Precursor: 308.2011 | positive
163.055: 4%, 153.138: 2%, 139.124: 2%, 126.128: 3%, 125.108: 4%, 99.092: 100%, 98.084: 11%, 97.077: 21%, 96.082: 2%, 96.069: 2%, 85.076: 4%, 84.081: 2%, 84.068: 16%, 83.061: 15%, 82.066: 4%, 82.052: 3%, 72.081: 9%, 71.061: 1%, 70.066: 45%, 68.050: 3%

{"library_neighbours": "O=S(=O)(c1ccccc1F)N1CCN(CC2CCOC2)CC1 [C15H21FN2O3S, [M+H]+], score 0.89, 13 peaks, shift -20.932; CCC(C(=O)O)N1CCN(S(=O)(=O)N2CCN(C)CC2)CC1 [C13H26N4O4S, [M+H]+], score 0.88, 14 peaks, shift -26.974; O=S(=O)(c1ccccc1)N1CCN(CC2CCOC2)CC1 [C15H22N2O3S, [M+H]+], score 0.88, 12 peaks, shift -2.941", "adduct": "[M+H]+", "candidate_formulas": "C13H27ClFN5 (-0.3 ppm), C11H23F2N7O (+2.0 ppm), C13H29N3O3S (+2.8 ppm), C18H26FNO2 (-3.0 ppm), C14H22FN7 (+5.7 ppm); 12 CHNOPSFCl formulas within 10 ppm", "formula": "C13H29N3O3S", "fragments": "99.092 C5H11N2+, 98.084 C5H10N2+, 97.077 C5H9N2+, 85.076 C4H9N2+, 84.068 C4H8N2+, 83.061 C4H7N2+, 72.081 C4H10N+, 70.066 C4H8N+", "smiles": "COCC(CN1CCN(S(=O)(=O)N(C)C)CC1)C(C)C", "instrument": "Bruker timsTOF Pro 2", "collision_energy": "60 eV", "ccs": "172.2"}
